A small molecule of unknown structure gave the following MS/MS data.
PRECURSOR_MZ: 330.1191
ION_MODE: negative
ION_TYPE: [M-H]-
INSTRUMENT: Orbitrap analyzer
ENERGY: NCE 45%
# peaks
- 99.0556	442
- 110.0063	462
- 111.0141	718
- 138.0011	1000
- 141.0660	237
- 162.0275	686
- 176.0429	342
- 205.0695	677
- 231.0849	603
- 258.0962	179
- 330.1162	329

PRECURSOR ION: C13H15F3N5O2-
FORMULA: C13H16F3N5O2
GROUPS: amide, piperazine, pyrimidine, trifluoromethyl
SMILES: CC(=O)NCC(=O)N1CCN(c2cc(C(F)(F)F)ncn2)CC1
